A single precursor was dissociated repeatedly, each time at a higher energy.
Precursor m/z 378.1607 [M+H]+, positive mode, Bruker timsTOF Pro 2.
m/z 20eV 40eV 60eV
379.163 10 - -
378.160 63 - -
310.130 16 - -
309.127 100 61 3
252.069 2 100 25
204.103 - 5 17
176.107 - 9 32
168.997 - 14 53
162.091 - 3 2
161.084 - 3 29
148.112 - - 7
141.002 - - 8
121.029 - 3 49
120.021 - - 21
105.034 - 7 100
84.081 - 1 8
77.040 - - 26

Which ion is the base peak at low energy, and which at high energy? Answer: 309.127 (C15H21N2O3S+) and 105.034 (C7H5O+), respectively.
Formula	C17H23N5O3S
Smiles	O=C(NCCCn1cncn1)c1cccc(S(=O)(=O)N2CCCCC2)c1
